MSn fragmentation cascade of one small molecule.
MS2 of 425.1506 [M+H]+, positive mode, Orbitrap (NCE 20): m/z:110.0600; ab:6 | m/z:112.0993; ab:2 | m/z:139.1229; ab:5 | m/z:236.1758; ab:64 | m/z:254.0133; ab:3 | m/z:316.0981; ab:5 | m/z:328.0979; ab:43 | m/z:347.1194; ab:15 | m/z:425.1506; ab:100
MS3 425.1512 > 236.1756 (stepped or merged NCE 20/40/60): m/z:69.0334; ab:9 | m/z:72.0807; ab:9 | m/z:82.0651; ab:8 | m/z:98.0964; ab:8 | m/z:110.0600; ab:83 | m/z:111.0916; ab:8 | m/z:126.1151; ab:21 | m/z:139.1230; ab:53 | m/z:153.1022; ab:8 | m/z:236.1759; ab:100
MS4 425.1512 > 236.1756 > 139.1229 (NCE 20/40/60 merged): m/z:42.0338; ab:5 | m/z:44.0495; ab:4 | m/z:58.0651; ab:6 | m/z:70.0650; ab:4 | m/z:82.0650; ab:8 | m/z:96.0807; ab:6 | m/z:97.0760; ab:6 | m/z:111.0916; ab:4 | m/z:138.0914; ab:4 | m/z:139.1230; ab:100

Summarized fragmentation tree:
C20H27Cl2N4O2+ -(C7H5Cl2NO)-> C13H22N3O+ -(C5H7NO)-> C8H15N2+
Q: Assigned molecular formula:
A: C20H26Cl2N4O2
Q: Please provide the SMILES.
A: Cc1nc(CN2CCCN(C(C)C(=O)Nc3cccc(Cl)c3Cl)CC2)oc1C
